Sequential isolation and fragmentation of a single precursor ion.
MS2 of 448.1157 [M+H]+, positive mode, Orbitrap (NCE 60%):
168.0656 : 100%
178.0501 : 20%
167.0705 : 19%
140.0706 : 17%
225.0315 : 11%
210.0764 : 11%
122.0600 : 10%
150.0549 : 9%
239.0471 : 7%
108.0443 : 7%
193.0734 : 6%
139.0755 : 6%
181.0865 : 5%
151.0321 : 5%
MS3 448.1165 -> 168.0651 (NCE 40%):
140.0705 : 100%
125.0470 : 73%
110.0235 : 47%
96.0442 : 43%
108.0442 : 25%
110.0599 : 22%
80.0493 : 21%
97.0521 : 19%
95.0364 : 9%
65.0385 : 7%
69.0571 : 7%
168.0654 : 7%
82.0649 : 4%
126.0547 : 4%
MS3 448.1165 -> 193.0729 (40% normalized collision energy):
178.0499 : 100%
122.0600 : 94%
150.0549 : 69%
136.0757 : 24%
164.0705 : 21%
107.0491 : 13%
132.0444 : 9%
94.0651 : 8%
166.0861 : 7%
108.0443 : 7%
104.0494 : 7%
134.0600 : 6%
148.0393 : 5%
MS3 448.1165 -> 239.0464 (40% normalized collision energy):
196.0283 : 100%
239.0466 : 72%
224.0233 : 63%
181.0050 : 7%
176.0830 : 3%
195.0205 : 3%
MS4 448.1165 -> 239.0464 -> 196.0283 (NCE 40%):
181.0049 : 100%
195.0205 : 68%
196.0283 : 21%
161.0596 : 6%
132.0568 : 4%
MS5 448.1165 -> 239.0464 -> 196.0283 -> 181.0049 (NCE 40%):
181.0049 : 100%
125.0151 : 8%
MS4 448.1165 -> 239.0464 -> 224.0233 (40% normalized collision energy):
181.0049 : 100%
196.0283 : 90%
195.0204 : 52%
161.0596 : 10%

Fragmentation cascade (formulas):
C22H23ClNO7+ -(C14H13ClO4)-> C8H10NO3+
C22H23ClNO7+ -(C12H12ClO4)-> C10H11NO3+
C22H23ClNO7+ -(C10H11NO4)-> C12H12ClO3+ -(C2H3O)-> C10H9ClO2+ -(CH3)-> C9H6ClO2+
C22H23ClNO7+ -(C10H11NO4)-> C12H12ClO3+ -(CH3)-> C11H9ClO3+
1. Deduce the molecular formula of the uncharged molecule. C22H22ClNO7
2. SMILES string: COc1cc(NC(=O)COc2cc3oc(=O)c(C)c(C)c3cc2Cl)cc(OC)c1OC
